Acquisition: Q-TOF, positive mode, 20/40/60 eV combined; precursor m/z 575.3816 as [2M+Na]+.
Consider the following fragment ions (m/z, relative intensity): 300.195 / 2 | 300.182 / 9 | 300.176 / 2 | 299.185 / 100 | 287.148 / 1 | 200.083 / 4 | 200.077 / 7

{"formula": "C15H24N4O", "groups": "urea; piperidine; imidazole", "smiles": "CC1CCCN(C(=O)NCc2cn3c(n2)CCCC3)C1", "name": "N-({5H,6H,7H,8H-imidazo[1,2-a]pyridin-2-yl}methyl)-3-methylpiperidine-1-carboxamide"}
